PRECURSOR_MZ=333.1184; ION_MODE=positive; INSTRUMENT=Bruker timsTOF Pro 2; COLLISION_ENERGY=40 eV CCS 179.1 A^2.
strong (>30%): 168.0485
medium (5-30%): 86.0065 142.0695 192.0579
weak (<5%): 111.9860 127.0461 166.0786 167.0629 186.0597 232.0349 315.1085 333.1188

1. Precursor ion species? [M+H]+
2. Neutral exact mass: 332.1107
3. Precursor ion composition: C16H18FN4OS+
4. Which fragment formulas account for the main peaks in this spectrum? 315.1085 C16H16FN4S+; 192.0579 C9H7FN3O+; 168.0485 C8H10NOS+
5. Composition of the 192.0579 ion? C9H7FN3O+
6. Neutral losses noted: H2O (water) to 315.1085
7. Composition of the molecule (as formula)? C16H17FN4OS
8. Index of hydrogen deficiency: 10
9. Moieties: amide; benzene ring; imidazole; thiazole; aryl fluoride
10. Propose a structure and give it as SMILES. Cn1c(NC(=O)c2csc(C(C)(C)C)n2)nc2cc(F)ccc21
